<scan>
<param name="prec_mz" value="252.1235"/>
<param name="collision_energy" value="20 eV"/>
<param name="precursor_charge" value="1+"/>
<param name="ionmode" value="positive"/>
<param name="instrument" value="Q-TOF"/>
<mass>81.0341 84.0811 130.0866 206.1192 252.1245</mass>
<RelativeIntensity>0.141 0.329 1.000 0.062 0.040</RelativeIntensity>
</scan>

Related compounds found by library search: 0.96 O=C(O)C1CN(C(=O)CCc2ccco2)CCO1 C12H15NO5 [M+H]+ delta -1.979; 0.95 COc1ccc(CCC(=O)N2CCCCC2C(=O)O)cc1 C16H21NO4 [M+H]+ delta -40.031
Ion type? [M+H]+
What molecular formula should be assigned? C13H17NO4
What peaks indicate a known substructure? 84.0811 = tetrahydropyridinium (piperidine type)
Top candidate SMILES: O=C(O)C1CCCCN1C(=O)CCc1ccco1
